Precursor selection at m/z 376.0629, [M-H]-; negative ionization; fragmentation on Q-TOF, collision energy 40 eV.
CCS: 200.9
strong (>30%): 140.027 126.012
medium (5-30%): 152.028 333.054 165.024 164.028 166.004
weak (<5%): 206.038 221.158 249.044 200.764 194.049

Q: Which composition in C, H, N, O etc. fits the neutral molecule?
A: C18H17Cl2N3O2
Q: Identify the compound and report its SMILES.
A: Cc1ccc(Cl)cc1NC(=O)NC1CCN(c2ccccc2Cl)C1=O
